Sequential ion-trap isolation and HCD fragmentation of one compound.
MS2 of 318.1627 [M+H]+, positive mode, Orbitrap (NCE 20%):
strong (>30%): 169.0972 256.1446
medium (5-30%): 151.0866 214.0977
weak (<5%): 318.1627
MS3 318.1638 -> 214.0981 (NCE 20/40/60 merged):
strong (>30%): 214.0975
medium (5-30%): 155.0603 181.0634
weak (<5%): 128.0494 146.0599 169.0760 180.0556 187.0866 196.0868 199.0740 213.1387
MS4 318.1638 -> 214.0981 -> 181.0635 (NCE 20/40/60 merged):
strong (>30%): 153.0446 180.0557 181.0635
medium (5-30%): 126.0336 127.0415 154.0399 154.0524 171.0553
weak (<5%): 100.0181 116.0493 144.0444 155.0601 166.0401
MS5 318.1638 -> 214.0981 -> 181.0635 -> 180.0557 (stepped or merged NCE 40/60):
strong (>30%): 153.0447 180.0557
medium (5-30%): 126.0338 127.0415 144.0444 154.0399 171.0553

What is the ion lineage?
C17H24N3OS+ -(C5H12S)-> C12H12N3O+ -(CH5O)-> C11H7N3+ -(H)-> C11H6N3+
1. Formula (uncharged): C17H23N3OS
2. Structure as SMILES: n1c(C(=O)Nc2cccc(CSCC)c2)cc(C(C)C)n1C
